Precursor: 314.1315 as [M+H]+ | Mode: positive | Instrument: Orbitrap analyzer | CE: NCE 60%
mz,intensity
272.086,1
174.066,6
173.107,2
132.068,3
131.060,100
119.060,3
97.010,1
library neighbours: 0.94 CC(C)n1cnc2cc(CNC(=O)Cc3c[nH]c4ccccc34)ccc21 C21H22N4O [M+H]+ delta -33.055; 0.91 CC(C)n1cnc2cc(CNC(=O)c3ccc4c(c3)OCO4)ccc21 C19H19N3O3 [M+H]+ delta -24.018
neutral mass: 313.1249
candidate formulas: C17H19N3OS (-2.1 ppm), C9H21ClFN7S (-3.0 ppm), C11H24ClN3O3S (+4.9 ppm); 17 CHNOPSFCl formulas within 5 ppm
formula: C17H19N3OS
precursor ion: C17H20N3OS+
smiles: CC(C)n1cnc2cc(CNC(=O)Cc3ccsc3)ccc21
name: N-{[1-(PROPAN-2-YL)-1H-1,3-BENZODIAZOL-5-YL]METHYL}-2-(THIOPHEN-3-YL)ACETAMIDE
